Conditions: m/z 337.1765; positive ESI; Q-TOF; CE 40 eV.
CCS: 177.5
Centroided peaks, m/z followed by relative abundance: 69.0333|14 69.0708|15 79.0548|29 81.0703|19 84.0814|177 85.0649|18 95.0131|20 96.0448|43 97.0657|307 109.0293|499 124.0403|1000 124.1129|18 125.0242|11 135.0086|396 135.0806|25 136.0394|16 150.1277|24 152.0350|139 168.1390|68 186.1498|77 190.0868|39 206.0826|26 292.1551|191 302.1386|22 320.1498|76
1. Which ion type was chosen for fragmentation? [M+H]+
2. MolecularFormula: C17H24N2O5
3. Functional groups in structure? amide; morpholine; furan
4. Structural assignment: CC1(C)CN(C(=O)c2ccoc2CC(N)=O)CC2(CCCOC2)O1
